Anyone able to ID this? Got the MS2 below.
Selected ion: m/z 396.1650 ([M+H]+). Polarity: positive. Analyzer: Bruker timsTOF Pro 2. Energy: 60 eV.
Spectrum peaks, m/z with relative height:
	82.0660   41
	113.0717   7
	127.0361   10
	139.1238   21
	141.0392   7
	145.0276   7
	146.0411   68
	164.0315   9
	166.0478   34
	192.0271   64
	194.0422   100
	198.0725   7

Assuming [M+H]+, subtracting the adduct gives 396.1650 - 1.0073 = 395.1577 Da for the neutral.
Accurate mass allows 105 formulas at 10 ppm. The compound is C18H20F3N5O2 (+2.1 ppm, 10 rings plus double bonds).
Given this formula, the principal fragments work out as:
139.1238 C8H15N2+, loss of C10H6F3N3O2
82.0660 C5H8N+, loss of C13H13F3N4O2
Structure: CC(=O)N(C)C1CCN(C(=O)c2cn(-c3ccccc3C(F)(F)F)nn2)CC1 (C18H20F3N5O2).
